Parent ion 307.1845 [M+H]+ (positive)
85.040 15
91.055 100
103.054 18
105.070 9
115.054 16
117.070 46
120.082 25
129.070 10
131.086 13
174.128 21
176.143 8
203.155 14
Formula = C17H26N2OS
Diagnostic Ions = 91.055 = benzyl/tropylium
Smiles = CSCCC(N)C(=O)N1CC(c2ccccc2)C(C)(C)C1
Name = 2-amino-1-(3,3-dimethyl-4-phenylpyrrolidin-1-yl)-4-(methylsulfanyl)butan-1-one
Instrument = Bruker timsTOF Pro 2
Collision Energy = 60 eV
Ccs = 180.9
